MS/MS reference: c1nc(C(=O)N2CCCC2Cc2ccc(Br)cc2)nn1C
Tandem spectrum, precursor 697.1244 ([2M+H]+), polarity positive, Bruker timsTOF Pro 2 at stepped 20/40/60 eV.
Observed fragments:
peaks = [(110.035, 12, "C4H4N3O+"), (127.062, 4, "C4H7N4O+"), (129.072, 2), (139.062, 13, "C5H7N4O+"), (349.066, 100, "C15H18BrN4O+")]
